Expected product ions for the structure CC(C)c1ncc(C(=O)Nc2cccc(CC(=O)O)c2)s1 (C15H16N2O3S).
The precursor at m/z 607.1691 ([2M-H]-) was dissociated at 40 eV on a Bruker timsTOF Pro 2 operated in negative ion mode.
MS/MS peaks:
126.0379 = 0.063
132.0450 = 0.049
190.0333 = 0.082
259.0919 = 1.000
